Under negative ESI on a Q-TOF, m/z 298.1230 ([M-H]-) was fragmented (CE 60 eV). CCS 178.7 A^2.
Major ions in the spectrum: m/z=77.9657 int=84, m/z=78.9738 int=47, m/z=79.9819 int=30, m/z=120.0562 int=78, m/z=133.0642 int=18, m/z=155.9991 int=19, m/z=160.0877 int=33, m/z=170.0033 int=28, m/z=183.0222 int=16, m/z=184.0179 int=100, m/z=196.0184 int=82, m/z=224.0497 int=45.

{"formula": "C13H21N3O3S", "smiles": "CC(C)C1CN(c2ccc(S(N)(=O)=O)cn2)CCCO1"}
